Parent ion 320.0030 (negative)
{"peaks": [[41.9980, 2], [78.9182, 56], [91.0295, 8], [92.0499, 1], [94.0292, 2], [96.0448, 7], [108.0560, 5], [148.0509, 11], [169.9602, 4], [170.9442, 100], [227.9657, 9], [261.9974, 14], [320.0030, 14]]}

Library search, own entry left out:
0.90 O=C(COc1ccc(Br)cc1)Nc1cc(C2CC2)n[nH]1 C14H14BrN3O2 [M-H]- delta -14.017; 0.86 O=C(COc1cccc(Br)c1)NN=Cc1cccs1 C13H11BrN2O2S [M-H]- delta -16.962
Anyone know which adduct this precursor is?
[M-H]-
Chemical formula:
C13H12BrN3O2
Give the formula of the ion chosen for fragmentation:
C13H11BrN3O2-
Peak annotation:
170.9442 C6H4BrO-, 148.0509 C7H6N3O-, 78.9182 Br-
Functional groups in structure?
amide, benzene ring, aryl bromide
Output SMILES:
O=C(COc1ccc(Br)cc1)NN=Cc1ccc[nH]1
Instrument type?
Orbitrap ID-X
Collision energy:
merged NCE 20/30/60
